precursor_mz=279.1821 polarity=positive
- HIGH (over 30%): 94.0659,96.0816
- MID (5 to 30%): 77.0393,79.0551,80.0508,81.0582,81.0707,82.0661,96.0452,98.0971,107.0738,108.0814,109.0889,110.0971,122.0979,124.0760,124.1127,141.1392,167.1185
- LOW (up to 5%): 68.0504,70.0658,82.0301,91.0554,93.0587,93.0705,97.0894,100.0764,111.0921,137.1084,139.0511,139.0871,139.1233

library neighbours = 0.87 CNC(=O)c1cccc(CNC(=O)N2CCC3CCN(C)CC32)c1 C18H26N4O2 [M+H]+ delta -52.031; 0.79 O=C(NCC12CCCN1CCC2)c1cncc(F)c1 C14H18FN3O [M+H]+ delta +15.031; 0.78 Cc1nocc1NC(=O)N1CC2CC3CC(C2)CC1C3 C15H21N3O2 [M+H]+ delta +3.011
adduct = [M+H]+
neutral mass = 278.1743
candidate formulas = C14H22N4O2 (+2.0 ppm), C11H23FN4O3 (-2.1 ppm), C12H27N2O3P (-4.0 ppm), C9H23ClN8 (+5.0 ppm); 7 CHNOPSFCl formulas within 10 ppm
formula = C14H22N4O2
smiles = Cc1cc(CNC(=O)N2CCC3CCN(C)CC32)on1
instrument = Bruker timsTOF Pro 2
collision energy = 60 eV
ccs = 166.0
